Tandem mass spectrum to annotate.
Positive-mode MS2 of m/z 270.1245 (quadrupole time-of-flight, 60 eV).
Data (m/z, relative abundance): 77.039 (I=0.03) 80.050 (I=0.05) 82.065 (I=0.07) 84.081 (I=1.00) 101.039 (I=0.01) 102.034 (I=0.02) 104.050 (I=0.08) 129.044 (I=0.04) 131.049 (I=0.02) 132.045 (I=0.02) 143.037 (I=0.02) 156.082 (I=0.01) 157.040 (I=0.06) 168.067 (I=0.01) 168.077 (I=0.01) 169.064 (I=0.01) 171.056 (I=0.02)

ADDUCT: [M+H]+
DIAGNOSTIC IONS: 84.081 = tetrahydropyridinium (piperidine type), 77.039 = phenyl
FORMULA: C15H15N3O2
SMILES: N1CCCC(c2nc(-c3cc4ccccc4o3)no2)C1
